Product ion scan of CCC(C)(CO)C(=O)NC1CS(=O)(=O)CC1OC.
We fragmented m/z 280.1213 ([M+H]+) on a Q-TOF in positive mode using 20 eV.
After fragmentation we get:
5-30%	87.0800 [C5H11O+] 168.0507 280.1217 [C11H22NO5S+]
30-100%	166.0536 [C5H12NO3S+]
